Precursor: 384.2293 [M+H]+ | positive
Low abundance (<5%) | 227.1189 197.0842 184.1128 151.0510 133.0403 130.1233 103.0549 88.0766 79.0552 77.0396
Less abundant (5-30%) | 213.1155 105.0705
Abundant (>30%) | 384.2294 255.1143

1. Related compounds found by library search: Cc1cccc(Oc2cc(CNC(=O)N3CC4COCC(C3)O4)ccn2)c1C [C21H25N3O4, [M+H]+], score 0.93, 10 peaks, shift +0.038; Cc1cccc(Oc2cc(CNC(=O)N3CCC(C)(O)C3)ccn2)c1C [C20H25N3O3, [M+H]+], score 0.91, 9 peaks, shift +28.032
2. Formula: C22H29N3O3
3. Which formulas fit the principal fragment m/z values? 255.1143 C15H15N2O2+; 213.1155 C14H15NO+; 151.0510 C7H7N2O2+; 130.1233 C7H16NO+; 105.0705 C8H9+; 79.0552 C6H7+; 77.0396 C6H5+
4. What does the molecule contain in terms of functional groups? urea; benzene ring; pyridine
5. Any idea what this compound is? rac-(2R,7S)-N-{[2-(2,3-dimethylphenoxy)pyridin-4-yl]methyl}-2,7-dimethyl-1,4-oxazepane-4-carboxamide
6. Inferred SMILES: Cc1cccc(Oc2cc(CNC(=O)N3CCC(C)OC(C)C3)ccn2)c1C
7. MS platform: Bruker timsTOF Pro 2
8. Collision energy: stepped 20/40/60 eV
9. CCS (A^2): 195.5
